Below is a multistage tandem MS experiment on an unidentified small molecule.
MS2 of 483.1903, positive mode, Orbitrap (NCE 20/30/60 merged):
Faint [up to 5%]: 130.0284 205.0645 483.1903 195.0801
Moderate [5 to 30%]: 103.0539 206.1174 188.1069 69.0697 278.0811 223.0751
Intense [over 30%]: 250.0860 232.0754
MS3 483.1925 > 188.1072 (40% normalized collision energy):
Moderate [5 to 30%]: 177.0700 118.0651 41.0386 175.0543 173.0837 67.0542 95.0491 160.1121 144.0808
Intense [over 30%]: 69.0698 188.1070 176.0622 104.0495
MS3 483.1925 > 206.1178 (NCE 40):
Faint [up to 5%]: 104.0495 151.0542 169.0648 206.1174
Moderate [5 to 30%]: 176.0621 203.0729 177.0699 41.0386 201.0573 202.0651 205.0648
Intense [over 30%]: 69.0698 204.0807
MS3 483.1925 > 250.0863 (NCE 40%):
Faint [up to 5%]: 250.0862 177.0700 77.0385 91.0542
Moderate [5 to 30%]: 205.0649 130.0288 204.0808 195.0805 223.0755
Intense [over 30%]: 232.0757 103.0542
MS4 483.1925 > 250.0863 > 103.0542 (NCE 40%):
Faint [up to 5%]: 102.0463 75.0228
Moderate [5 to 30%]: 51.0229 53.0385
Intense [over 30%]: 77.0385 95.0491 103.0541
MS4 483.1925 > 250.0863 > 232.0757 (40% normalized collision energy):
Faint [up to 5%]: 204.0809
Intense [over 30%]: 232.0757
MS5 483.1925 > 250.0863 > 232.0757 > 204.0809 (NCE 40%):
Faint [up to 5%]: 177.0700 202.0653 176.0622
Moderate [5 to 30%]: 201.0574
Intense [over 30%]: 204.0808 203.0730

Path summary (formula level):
C29H27N2O5+ -(C17H13NO4)-> C12H14NO+
C29H27N2O5+ -(C17H11NO3)-> C12H16NO2+
C29H27N2O5+ -(C13H15NO3)-> C16H12NO2+ -(C8H5NO2)-> C8H7+
C29H27N2O5+ -(C13H15NO3)-> C16H12NO2+ -(H2O)-> C16H10NO+ -(CO)-> C15H10N+
Adduct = [M+H]+
Formula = C29H26N2O5
Smiles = c1cccc(N2CC(C)(C)C(OC(=O)C(Cc3ccccc3)N3C(=O)c4ccccc4C3=O)C2=O)c1
